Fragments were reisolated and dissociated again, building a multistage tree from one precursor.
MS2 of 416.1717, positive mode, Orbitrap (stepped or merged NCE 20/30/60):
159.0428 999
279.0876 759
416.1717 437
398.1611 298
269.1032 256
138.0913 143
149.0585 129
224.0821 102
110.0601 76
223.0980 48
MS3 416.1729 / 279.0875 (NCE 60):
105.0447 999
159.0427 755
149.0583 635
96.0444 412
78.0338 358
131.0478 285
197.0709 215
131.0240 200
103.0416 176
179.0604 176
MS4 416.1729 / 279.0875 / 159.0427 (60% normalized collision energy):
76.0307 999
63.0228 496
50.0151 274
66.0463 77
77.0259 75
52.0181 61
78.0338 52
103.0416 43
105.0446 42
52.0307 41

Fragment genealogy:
C23H22N5O3+, minus C8H11NO gives C15H11N4O2+, minus C7H6NO gives C8H5N3O+
Q: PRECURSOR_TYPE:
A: [M+H]+
Q: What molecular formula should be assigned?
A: C23H21N5O3
Q: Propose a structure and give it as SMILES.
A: CCOc1ccc(NC(=O)Cc2nnc3ccc(C(=O)Nc4ccccc4)cn23)cc1
Q: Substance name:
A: 3-{[(4-ETHOXYPHENYL)CARBAMOYL]METHYL}-N-PHENYL-[1,2,4]TRIAZOLO[4,3-A]PYRIDINE-6-CARBOXAMIDE
